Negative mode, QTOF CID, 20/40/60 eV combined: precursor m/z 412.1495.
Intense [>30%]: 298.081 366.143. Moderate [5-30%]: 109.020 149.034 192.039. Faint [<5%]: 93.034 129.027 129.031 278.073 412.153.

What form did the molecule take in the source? [M+HCOO]-. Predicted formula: C18H20F3N3O2. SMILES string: O=C(NCc1ccccc1OC1CCCC1)c1cnn(CC(F)(F)F)c1.
